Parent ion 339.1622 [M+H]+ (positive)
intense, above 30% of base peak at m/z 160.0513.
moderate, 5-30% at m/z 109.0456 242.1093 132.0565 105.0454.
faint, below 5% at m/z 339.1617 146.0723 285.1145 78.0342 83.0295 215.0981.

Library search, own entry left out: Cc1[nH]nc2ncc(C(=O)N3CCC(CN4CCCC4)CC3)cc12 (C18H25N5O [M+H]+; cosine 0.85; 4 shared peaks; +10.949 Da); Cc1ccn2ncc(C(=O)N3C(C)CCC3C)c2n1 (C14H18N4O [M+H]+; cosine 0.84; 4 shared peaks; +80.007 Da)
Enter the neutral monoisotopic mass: 338.1543
Which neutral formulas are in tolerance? C19H19FN4O (+1.9 ppm), C18H24ClFN2O (-3.5 ppm), C14H19F5N4 (+5.7 ppm); 49 CHNOPSFCl formulas within 10 ppm
Which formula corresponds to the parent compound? C19H19FN4O
Assign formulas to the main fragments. 160.0513 C8H6N3O+, 109.0456 C7H6F+
Identify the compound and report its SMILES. Cc1ccn2ncc(C(=O)N(Cc3ccc(F)cc3)CC3CC3)c2n1
Name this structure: N-(cyclopropylmethyl)-N-[(4-fluorophenyl)methyl]-5-methylpyrazolo[1,5-a]pyrimidine-3-carboxamide
Instrument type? Bruker timsTOF Pro 2
Energy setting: 20/40/60 eV combined
CCS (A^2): 180.2
